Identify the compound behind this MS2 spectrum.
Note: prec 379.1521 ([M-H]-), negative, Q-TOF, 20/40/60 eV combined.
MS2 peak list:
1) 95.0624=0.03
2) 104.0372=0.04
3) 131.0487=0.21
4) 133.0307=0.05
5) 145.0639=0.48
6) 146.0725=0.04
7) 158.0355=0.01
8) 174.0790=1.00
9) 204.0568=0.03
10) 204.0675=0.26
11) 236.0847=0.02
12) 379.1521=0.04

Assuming [M-H]-, what neutral mass results? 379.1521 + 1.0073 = 380.1594 Da.
Of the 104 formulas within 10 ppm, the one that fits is C19H20N6O3 (-0.8 ppm, RDBE 13).
Breaking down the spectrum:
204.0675 C11H10NO3-, loss of C8H9N5
174.0790 C8H8N5-, loss of C11H11NO3
133.0307 C8H5O2-, loss of C11H14N6O
Assign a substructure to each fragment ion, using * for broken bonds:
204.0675 *C(=O)c1ccccc1OCC(=O)N(C)C
174.0790 *Nc1cccc(-n2nnnc2C)c1
Result: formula C19H20N6O3, SMILES Cc1nnnn1-c1cccc(NC(=O)c2ccccc2OCC(=O)N(C)C)c1
